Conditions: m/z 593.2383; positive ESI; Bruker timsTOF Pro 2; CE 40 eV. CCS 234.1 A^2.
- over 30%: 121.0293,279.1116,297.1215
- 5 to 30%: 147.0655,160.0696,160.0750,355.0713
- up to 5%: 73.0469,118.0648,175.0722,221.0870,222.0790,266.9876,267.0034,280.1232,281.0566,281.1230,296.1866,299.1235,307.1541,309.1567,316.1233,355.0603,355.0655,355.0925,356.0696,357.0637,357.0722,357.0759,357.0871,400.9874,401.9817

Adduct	[2M+H]+
Neutral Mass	296.1161
Formula	C17H16N2O3
Precursor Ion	C34H33N4O6+
Fragments	297.1215 C17H17N2O3+, 279.1116 C17H15N2O2+, 160.0750 C10H10NO+, 121.0293 C7H5O2+
Smiles	O=C1CC(CNC(=O)c2cccc(O)c2)c2ccccc2N1
